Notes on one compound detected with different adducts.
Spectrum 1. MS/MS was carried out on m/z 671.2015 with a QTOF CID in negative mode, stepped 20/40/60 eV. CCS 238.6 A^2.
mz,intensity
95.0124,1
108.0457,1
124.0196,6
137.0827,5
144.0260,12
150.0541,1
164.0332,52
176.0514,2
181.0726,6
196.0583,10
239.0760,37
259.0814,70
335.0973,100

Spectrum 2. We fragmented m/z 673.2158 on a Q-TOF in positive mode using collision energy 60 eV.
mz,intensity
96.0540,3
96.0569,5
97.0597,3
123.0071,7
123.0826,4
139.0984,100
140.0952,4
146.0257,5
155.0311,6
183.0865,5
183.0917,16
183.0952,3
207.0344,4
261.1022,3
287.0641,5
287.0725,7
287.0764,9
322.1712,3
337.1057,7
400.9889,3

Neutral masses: 336.1044 from 671.2015 as [2M-H]-; 336.1043 from 673.2158 as [2M+H]+.
1. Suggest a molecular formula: C12H15F3N4O4
2. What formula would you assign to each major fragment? from the [2M+H]+ precursor, 139.0984 C6H11N4+; 123.0071 C6H3O3+; 96.0540 C4H6N3+
3. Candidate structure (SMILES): COC(CC(=O)N1Cc2nnc(C)n2CC1C(=O)O)C(F)(F)F
